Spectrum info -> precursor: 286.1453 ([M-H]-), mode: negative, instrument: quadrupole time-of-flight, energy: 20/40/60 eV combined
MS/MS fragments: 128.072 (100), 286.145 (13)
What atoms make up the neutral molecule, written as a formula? C17H21NO3
Proposed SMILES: O=C(O)C1CCCN(C(=O)Cc2ccc3c(c2)CCC3)C1
